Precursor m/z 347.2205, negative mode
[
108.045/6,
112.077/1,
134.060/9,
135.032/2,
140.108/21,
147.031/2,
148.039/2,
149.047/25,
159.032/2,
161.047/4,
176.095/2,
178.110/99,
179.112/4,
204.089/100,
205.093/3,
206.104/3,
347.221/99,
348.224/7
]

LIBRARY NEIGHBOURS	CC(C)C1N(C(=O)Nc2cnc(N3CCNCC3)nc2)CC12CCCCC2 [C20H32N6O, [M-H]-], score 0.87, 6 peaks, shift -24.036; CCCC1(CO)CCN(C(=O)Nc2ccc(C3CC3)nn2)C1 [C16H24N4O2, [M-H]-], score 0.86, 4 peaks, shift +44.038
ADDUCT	[M-H]-
CANDIDATE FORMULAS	C17H28N6O2 (+1.2 ppm), C22H33FS (-2.7 ppm), C12H28F4N6O (+4.9 ppm), C19H37ClOS (+6.9 ppm), C12H26F2N10 (-9.2 ppm); 23 CHNOPSFCl formulas within 10 ppm
FORMULA	C17H28N6O2
FRAGMENTS	204.089 C9H10N5O-, 178.110 C8H12N5-, 161.047 C7H5N4O-, 149.047 C6H5N4O-, 140.108 C8H14NO-, 134.060 C8H8NO-, 108.045 C6H6NO-
RDBE	7
SMILES	O=C(Nc1cnc(N2CCNCC2)nc1)N1CCCC(CCO)CC1
INSTRUMENT	Bruker timsTOF Pro 2
COLLISION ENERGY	40 eV
CCS	193.7
